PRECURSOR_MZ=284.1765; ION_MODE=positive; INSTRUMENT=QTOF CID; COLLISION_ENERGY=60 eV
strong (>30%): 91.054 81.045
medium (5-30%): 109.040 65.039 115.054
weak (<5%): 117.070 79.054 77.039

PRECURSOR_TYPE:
[M+H]+
Formula:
C17H21N3O
Substructure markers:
91.054 = benzyl/tropylium
What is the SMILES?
C1(CNC(=O)Cc2ccn[nH]2)(Cc2ccccc2)CCC1
